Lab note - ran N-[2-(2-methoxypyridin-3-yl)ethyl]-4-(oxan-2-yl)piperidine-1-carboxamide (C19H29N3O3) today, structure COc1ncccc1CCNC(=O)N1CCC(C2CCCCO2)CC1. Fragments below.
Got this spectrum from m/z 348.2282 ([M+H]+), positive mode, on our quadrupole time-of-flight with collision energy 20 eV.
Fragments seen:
348.2288[100] = C19H30N3O3+
196.1338[82] = C11H18NO2+
170.1546[64] = C10H20NO+
152.1439[11] = C10H18N+
135.1171[2] = C10H15+
110.0967[2] = C7H12N+
